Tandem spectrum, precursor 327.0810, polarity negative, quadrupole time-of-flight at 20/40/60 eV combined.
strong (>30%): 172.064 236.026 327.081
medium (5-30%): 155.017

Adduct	[M-H]-
Formula	C17H16N2O3S
Fragments	236.026 C10H8N2O3S-; 172.064 C10H8N2O-; 155.017 C7H7O2S-
Groups	sulfone, benzene ring
Smiles	Cc1ccc(-c2noc(CS(=O)(=O)Cc3ccccc3)n2)cc1
